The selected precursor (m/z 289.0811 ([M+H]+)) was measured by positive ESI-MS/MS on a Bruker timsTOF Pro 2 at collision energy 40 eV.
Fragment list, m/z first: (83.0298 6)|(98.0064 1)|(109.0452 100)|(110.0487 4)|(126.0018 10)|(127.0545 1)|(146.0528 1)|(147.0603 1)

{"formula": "C15H13FN2OS", "fragments": "126.0018 C5H4NOS+, 109.0452 C7H6F+", "smiles": "C#CCN(Cc1ccc(F)cc1)C(=O)c1csc(C)n1"}
